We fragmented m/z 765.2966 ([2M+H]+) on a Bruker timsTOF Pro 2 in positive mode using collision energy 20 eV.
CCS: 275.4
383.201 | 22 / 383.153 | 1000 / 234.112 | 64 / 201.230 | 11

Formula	C20H19FN4O3
